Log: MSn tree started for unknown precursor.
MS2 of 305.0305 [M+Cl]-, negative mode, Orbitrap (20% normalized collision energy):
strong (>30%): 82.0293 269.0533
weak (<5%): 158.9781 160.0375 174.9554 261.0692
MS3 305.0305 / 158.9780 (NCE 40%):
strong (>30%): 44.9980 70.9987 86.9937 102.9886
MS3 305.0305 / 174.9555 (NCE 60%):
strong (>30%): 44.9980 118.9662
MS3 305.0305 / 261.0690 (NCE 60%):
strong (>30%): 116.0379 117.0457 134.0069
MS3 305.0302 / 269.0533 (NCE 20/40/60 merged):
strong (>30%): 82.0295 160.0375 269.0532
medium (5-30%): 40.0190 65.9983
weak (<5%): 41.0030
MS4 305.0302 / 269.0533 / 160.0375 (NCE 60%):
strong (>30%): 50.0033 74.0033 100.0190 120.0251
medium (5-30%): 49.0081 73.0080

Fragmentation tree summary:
C12H9ClF3N2O2-, minus ClH gives C12H8F3N2O2-, minus C5H3NO2 gives C7H5F3N-
{"formula": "C12H9F3N2O2", "class": "Anilides", "smiles": "Cc1oncc1C(=O)Nc1ccc(C(F)(F)F)cc1", "name": "leflunomide"}
